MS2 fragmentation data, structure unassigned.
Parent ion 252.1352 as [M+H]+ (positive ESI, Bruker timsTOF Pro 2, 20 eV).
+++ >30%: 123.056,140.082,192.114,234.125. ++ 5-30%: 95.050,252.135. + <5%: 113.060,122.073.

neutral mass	251.1270
precursor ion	C12H18N3O3+
formula	C12H17N3O3
smiles	CCc1cc(C(=O)NC2(CC(=O)O)CCC2)n[nH]1
name	2-[1-(5-ethyl-1H-pyrazole-3-amido)cyclobutyl]acetic acid
